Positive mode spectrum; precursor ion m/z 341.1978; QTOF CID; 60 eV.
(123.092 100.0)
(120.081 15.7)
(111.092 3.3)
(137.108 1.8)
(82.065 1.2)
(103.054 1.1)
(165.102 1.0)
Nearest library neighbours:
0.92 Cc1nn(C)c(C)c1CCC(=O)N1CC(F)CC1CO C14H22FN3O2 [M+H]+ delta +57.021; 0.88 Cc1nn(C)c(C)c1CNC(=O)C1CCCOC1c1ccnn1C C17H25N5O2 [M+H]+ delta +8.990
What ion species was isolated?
[M+H]+
Which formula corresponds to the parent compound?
C19H24N4O2
What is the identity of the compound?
N-[2-(2,3-dihydro-1H-indol-1-yl)-2-oxoethyl]-3-(1,3,5-trimethyl-1H-pyrazol-4-yl)propanamide
Structure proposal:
Cc1nn(C)c(C)c1CCC(=O)NCC(=O)N1CCc2ccccc21
